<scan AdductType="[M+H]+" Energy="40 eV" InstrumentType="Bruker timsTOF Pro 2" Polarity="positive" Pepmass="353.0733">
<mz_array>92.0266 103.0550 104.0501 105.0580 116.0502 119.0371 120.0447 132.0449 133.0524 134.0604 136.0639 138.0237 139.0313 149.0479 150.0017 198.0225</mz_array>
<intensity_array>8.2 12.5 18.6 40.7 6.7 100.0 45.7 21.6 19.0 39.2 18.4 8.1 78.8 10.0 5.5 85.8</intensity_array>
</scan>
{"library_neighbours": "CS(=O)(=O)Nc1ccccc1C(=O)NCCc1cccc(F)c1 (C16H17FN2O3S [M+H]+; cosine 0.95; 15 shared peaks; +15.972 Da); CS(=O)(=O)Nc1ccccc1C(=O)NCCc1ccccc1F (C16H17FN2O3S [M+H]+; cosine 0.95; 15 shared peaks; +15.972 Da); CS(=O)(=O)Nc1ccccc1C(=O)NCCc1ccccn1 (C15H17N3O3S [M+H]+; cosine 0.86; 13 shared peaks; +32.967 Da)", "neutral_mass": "352.0648", "formula": "C16H17ClN2O3S", "precursor_ion": "C16H18ClN2O3S+", "smiles": "C(Cc1ccc(Cl)cc1)NC(=O)c1ccccc1NS(C)(=O)=O"}
